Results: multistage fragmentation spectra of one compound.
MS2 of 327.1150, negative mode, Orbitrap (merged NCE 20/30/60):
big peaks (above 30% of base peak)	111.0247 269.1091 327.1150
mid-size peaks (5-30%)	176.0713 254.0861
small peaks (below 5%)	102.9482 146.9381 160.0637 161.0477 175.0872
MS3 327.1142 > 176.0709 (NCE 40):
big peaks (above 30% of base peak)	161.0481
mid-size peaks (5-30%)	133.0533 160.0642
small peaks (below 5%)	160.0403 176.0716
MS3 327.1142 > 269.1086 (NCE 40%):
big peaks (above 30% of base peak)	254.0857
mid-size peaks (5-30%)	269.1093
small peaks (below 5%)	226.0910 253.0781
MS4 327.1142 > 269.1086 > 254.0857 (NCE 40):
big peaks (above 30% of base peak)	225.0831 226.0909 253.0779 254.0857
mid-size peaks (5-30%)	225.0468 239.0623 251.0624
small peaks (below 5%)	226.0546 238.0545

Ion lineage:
C18H16FN2O3- -(C8H6FNO)-> C10H10NO2-
C18H16FN2O3- -(C2H2O2)-> C16H14FN2O- -(CH3)-> C15H11FN2O-
{"adduct": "[M-H]-", "formula": "C18H17FN2O3", "smiles": "c1cc(F)ccc1OCC(=O)Nc1ccc2c(c1)CCC(=O)N2C", "name": "2-(4-fluorophenoxy)-N-(1-methyl-2-oxo-1,2,3,4-tetrahydroquinolin-6-yl)acetamide"}
